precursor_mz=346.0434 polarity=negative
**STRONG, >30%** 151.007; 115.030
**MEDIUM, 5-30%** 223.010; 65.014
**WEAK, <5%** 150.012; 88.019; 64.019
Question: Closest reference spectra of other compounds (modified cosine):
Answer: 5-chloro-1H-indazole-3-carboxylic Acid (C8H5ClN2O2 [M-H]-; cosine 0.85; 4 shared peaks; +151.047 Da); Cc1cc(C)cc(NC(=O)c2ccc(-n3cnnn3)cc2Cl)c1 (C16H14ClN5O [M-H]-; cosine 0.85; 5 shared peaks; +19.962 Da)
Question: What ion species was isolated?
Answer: [M-H]-
Question: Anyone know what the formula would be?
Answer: C16H14ClN3O2S
Question: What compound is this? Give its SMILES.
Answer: O=C(Cc1csc(Nc2cccc(Cl)c2)n1)NCc1ccco1
Question: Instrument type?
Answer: Orbitrap ID-X, MSn scans merged into one pseudo-MS2
Question: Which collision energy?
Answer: NCE 20/30/40/60 merged
